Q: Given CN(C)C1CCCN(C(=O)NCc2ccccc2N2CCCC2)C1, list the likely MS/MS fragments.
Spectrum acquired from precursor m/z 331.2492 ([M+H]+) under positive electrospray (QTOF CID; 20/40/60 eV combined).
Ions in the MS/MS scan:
m/z | Relative intensity | ion
91.055 | 8 | C7H7+
118.066 | 11 | C8H8N+
129.139 | 9 | C7H17N2+
148.113 | 4 | C10H14N+
155.119 | 6 | C8H15N2O+
158.097 | 4 | C11H12N+
160.113 | 100 | C11H14N+
184.145 | 4 | C9H18N3O+
203.119 | 58 | C12H15N2O+
331.250 | 10 | C19H31N4O+
